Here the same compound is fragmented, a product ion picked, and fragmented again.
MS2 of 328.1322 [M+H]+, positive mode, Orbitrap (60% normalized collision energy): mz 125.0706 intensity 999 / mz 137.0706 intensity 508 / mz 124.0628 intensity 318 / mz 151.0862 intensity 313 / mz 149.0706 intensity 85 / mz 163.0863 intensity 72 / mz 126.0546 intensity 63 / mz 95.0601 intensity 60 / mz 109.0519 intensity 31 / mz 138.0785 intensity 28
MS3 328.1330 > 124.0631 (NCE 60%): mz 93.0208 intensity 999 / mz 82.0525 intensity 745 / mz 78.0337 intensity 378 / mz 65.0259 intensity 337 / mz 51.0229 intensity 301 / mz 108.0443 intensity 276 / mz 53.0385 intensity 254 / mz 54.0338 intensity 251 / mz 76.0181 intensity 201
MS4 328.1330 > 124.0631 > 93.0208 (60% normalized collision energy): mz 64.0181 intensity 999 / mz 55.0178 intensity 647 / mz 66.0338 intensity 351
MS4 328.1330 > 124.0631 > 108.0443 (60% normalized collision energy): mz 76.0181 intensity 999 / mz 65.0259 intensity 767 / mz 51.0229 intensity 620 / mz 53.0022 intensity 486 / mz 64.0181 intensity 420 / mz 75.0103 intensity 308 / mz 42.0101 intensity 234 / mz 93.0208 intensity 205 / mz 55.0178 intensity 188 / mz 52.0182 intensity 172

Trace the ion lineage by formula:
C14H22N3O4S+ -(C8H14NO3S)-> C6H8N2O+ -(CH5N)-> C5H3NO+
C14H22N3O4S+ -(C8H14NO3S)-> C6H8N2O+ -(H2N)-> C6H6NO+
Proposed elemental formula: C14H21N3O4S. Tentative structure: COc1ccnc(N2CCN(S(=O)(=O)C3CCOC3)CC2)c1.
